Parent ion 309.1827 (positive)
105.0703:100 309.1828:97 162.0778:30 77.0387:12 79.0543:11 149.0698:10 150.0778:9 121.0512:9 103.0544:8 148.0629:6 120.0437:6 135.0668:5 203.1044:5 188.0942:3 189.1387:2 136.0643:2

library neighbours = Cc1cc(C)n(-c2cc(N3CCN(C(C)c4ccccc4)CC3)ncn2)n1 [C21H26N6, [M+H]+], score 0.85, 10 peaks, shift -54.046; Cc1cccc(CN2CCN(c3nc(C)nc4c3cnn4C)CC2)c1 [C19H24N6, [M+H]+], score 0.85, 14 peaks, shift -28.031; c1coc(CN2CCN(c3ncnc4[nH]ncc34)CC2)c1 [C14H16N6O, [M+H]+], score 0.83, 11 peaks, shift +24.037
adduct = [M+H]+
candidate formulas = C14H29FN2S2 (-0.6 ppm), C17H20N6 (+1.6 ppm), C13H26ClFN4O (-8.1 ppm); 22 CHNOPSFCl formulas within 10 ppm
formula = C17H20N6
diagnostic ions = 77.0387 = phenyl
smiles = Cc1ccccc1CN1CCN(c2ncnc3[nH]ncc23)CC1
name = 1-[(2-methylphenyl)methyl]-4-{1H-pyrazolo[3,4-d]pyrimidin-4-yl}piperazine
instrument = Bruker timsTOF Pro 2
collision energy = 20/40/60 eV combined
ccs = 178.5
